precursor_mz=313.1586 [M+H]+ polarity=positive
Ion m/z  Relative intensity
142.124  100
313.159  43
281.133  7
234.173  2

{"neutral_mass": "312.1508", "formula": "C15H24N2O3S", "smiles": "COCC1(CNc2ccccc2S(C)(=O)=O)CCNCC1", "instrument": "Bruker timsTOF Pro 2", "collision_energy": "20 eV", "ccs": "168.2"}
